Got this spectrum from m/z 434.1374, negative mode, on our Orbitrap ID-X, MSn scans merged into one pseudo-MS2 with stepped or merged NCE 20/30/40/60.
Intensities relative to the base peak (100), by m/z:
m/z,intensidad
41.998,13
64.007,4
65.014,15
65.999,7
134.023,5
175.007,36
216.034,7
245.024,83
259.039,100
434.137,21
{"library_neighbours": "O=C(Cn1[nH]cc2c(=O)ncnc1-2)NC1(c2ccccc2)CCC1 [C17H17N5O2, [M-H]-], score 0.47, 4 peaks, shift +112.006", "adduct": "[M-H]-", "formula": "C23H22ClN5O2", "fragments": "259.039 C12H8ClN4O-, 245.024 C11H6ClN4O-, 41.998 CNO-", "groups": "amide; benzene ring; pyrazole; pyrimidine; aryl chloride", "smiles": "CCCCc1ccc(NC(=O)Cn2cnc3c(cnn3-c3cccc(Cl)c3)c2=O)cc1"}
